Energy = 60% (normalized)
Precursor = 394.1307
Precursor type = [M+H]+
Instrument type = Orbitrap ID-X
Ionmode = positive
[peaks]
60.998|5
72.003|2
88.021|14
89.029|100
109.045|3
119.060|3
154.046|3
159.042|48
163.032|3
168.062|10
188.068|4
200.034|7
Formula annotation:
C18H18F3N5S
Which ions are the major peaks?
188.068 C9H9F3N+, 168.062 C9H8F2N+, 159.042 C8H6F3+, 89.029 C3H7NS+, 88.021 C3H6NS+
Rings/DBs:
11
Substructures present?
secondary amine; thioether; benzene ring; trifluoromethyl
Assigned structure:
FC(F)(F)c1ccccc1CNCCCSc1nnnn1-c1ccccc1
